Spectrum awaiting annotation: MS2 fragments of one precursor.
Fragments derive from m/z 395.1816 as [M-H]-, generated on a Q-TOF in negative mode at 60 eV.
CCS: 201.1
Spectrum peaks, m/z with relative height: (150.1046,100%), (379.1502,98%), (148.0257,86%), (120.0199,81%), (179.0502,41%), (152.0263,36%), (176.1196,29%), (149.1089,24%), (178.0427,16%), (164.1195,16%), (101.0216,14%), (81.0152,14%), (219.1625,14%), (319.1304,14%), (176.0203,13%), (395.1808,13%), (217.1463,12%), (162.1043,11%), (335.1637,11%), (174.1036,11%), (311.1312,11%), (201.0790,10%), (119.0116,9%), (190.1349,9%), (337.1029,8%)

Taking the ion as [M-H]-, the neutral mass is 395.1816 + 1.0073 = 396.1889 Da.
formula_candidates=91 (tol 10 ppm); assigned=C18H23F3N6O; error=+0.8 ppm; rdbe=9
With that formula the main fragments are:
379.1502 C17H18F3N6O-, loss of CH4
178.0427 C8H5FN3O-, loss of C10H17F2N3
176.1196 C10H14N3-, loss of C8H8F3N3O
164.1195 C9H14N3-, loss of C9H8F3N3O
152.0263 C6H3FN3O-, loss of C12H19F2N3
149.1089 C9H13N2-, loss of C9H9F3N4O
120.0199 C5H2N3O-, loss of C13H20F3N3
With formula C18H23F3N6O, the structure that explains the spectrum is Cc1cc(N2CCN(C(=O)c3c(C(F)(F)F)n[nH]c3C)CC2)nc(C(C)C)n1.
